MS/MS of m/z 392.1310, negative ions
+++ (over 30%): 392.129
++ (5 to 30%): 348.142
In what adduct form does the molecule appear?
[M-H]-
Which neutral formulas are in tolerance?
C14H23N3O10 (-0.2 ppm), C17H26Cl2FN3O2 (-0.9 ppm), C10H23Cl2F2N9O (+3.1 ppm), C15H19N7O6 (-3.6 ppm), C23H23NO3S (-4.0 ppm); 64 CHNOPSFCl formulas within 5 ppm
Which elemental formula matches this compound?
C14H23N3O10
Which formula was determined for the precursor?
C14H22N3O10-
What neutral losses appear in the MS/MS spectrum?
CO2 (carbon dioxide) to 348.142
Chemical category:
Pentacarboxylic acids and derivatives
Compound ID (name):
Pentetic acid
Predicted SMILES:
O=C(O)CN(CCN(CC(=O)O)CC(=O)O)CCN(CC(=O)O)CC(=O)O
Which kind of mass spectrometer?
Orbitrap ID-X
Which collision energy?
NCE 20
